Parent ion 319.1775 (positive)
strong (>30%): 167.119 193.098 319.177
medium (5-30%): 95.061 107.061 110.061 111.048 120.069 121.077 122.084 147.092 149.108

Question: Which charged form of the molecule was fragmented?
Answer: [M+H]+
Question: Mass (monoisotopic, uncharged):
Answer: 318.1692
Question: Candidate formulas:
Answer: C13H23FN4O4 (-0.3 ppm), C9H22N10OS (+1.1 ppm), C16H22N4O3 (+3.2 ppm), C10H23N8O2P (+6.5 ppm); 24 CHNOPSFCl formulas within 10 ppm
Question: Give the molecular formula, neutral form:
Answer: C16H22N4O3
Question: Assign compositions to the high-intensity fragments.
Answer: 193.098 C10H13N2O2+; 167.119 C9H15N2O+; 149.108 C9H13N2+; 121.077 C7H9N2+; 110.061 C6H8NO+
Question: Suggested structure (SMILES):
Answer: CCc1ncc(CNC(=O)C2CCCOC2c2nccn2C)o1
Question: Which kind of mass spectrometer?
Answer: Bruker timsTOF Pro 2
Question: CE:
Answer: stepped 20/40/60 eV
Question: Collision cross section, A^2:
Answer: 173.8
